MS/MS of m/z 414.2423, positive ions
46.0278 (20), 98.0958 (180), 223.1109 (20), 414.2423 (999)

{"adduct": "[M+H]+", "neutral_mass": "413.2355", "formula": "C28H31NO2", "fragments": "98.0958 C6H12N+", "class": "Benzenoids > Naphthalenes > Phenylnaphthalenes", "smiles": "Oc1ccc2c(c1)CCC(c1ccccc1)C2c1ccc(OCCN2CCCC2)cc1", "name": "Lasofoxifene", "instrument": "Orbitrap ID-X", "collision_energy": "NCE 20"}
